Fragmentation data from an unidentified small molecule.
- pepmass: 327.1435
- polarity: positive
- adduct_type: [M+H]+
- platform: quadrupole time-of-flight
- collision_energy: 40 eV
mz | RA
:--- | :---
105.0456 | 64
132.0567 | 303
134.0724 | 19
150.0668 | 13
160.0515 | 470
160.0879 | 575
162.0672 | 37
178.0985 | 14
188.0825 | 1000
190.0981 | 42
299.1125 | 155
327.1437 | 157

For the [M+H]+ case the neutral comes to 327.1435 - 1.0073 = 326.1362 Da.
Mass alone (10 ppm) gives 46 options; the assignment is C15H17F3N4O, error +2.4 ppm, RDBE 8.
Fragment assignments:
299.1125 C13H14F3N4O+, loss of ethylene (C2H4)
190.0981 C10H12N3O+, loss of C5H6F3N
188.0825 C10H10N3O+, loss of C5H8F3N
162.0672 C8H8N3O+, loss of C7H10F3N
160.0515 C8H6N3O+, loss of C7H12F3N
Fragment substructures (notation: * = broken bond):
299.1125 *n1ncc2cc(C(=O)NCC3(C(F)(F)F)CC3)c(C)nc21
190.0981 *C(=O)c1cc2cnn(CC)c2nc1C
188.0825 *C(=O)c1cc2cnn(CC)c2nc1C
162.0672 *C(=O)c1cc2cnn(*)c2nc1C
Everything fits CCn1ncc2cc(C(=O)NCC3(C(F)(F)F)CC3)c(C)nc21, a C15H17F3N4O molecule.
